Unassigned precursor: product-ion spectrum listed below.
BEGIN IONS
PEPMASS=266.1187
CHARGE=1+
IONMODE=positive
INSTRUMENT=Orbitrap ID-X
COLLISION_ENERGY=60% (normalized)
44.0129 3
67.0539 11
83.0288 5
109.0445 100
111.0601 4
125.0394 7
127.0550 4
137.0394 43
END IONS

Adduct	[M+H]+
Neutral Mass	265.1114
Precursor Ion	C14H17FNO3+
Fragments	137.0394 C8H6FO+, 109.0445 C7H6F+, 67.0539 C5H7+
Diagnostic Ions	109.0445 = fluorobenzyl
Formula	C14H16FNO3
Rdbe	7
Groups	carboxylic acid; amide; benzene ring; aryl fluoride
Smiles	Cc1ccc(F)cc1C(=O)NC1CCC(C(=O)O)C1
